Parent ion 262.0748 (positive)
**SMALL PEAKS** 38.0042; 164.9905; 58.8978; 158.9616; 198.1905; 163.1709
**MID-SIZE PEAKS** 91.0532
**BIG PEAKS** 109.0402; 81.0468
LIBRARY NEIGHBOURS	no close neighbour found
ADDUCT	[M+H-CH3OH]+
CANDIDATE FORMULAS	C10H17FN3O4P (-1.1 ppm), C14H16ClN3O2 (+2.2 ppm), C12H12FN5O3 (+4.5 ppm), C10H14F3N5S (+5.2 ppm), C9H16ClF4N3O (+6.6 ppm); 38 CHNOPSFCl formulas within 10 ppm
FORMULA	C14H16ClN3O2
FRAGMENTS	109.0402 C5H5N2O+, 91.0532 C7H7+, 38.0042 C2N+
DIAGNOSTIC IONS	91.0532 = benzyl/tropylium
SMILES	COC(CNC(=O)c1cn(C)cn1)c1ccc(Cl)cc1
NAME	N-[2-(4-chlorophenyl)-2-methoxyethyl]-1-methyl-1H-imidazole-4-carboxamide
INSTRUMENT	Bruker timsTOF Pro 2
COLLISION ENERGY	60 eV
CCS	168.3
